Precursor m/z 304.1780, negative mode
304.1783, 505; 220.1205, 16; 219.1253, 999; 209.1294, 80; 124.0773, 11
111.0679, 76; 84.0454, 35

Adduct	[M-H]-
Candidate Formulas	C15H23N5O2 (+0.3 ppm), C15H31NOS2 (+1.9 ppm), C13H28N3O3P (-5.1 ppm); 10 CHNOPSFCl formulas within 10 ppm
Formula	C15H23N5O2
Rdbe	7
Smiles	Cc1n[nH]c(CNC(=O)C2CCCCC2N2CCCC2=O)n1
Name	rac-(1R,2S)-N-[(3-methyl-1H-1,2,4-triazol-5-yl)methyl]-2-(2-oxopyrrolidin-1-yl)cyclohexane-1-carboxamide
Instrument	Bruker timsTOF Pro 2
Collision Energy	20 eV
Ccs	173.5
